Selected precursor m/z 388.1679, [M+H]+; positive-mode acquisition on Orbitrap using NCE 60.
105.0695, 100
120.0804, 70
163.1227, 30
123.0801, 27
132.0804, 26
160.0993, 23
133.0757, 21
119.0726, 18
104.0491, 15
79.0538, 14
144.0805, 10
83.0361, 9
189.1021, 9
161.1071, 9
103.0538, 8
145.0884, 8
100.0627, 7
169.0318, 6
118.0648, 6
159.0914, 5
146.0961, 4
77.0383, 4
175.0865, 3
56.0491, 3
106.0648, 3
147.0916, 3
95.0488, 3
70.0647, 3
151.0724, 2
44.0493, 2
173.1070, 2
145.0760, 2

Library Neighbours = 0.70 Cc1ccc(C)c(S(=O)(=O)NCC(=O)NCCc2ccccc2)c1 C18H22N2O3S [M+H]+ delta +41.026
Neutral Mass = 387.1617
Candidate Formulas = C14H26N7O2PS (0.0 ppm), C13H28ClFN5O3P (+1.0 ppm), C17H29ClF3NOS (-1.1 ppm), C20H25N3O3S (-2.7 ppm), C12H26FN5O6S (+4.8 ppm); 50 CHNOPSFCl formulas within 5 ppm
Formula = C20H25N3O3S
Precursor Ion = C20H26N3O3S+
Fragments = 163.1227 C10H15N2+, 120.0804 C8H10N+, 105.0695 C8H9+
Groups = amide, aniline nitrogen, sulfonamide, benzene ring, piperazine
Smiles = Cc1ccc(C)c(S(=O)(=O)NCC(=O)N2CCN(c3ccccc3)CC2)c1
